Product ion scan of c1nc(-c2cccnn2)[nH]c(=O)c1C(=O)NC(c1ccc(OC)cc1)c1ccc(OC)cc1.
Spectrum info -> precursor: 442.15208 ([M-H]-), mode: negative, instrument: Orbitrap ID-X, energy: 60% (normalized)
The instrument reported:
| m/z | RA | label |
| :--- | :--- | :--- |
| 65.01405 | 0.492 | C3HN2- |
| 95.02466 | 0.165 | C4H3N2O- |
| 120.04505 | 0.337 |  |
| 144.04369 | 1.000 | C7H4N4- |
| 172.03857 | 0.439 | C8H4N4O- |
| 173.04627 | 0.527 | C8H5N4O- |
| 212.07100 | 0.256 |  |
| 226.08653 | 0.414 | C14H12NO2- |
